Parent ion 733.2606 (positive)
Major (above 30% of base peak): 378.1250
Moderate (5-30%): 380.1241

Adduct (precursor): [2M+Na]+
Composition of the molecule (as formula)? C19H21N3O2S
Instrument: Bruker timsTOF Pro 2
Collision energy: stepped 20/40/60 eV
CCS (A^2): 263.2
